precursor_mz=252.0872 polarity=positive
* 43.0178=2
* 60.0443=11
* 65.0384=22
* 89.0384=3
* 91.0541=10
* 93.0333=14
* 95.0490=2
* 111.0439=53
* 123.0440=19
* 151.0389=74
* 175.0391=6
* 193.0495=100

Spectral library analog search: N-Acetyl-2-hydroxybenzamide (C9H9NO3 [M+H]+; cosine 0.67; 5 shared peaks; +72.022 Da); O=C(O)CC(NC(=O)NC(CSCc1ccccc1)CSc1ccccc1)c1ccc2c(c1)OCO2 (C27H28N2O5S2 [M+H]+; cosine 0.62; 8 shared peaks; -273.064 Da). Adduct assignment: [M+H]+. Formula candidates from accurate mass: C8H9F4N5 (+2.1 ppm), C12H13NO5 (+2.2 ppm), C13H9N5O (-3.1 ppm); 6 CHNOPSFCl formulas within 5 ppm. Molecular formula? C12H13NO5. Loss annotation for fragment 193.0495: C2H5NO. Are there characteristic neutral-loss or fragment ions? 91.0541 = benzyl/tropylium. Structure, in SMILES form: CC(=O)NC(CC(=O)O)c1ccc2c(c1)OCO2. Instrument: Orbitrap ID-X. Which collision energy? NCE 15/20/60 merged.
